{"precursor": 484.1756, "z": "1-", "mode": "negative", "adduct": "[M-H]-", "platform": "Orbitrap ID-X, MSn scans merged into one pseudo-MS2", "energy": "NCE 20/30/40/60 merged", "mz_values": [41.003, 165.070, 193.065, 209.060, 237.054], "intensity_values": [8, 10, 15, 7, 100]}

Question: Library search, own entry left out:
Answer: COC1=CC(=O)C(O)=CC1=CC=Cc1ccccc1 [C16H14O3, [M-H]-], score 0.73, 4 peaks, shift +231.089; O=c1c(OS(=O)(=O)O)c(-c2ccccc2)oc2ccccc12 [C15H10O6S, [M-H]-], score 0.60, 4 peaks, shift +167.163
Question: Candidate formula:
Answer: C29H27NO6
Question: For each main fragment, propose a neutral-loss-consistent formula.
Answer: 237.054 C15H9O3-; 209.060 C14H9O2-; 193.065 C14H9O-; 41.003 C2HO-
Question: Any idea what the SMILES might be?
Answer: CC(C)OC(=O)C(Cc1ccccc1)NC(=O)COc1ccc2c(-c3ccccc3)cc(=O)oc2c1
Question: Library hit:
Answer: EiM07-30168
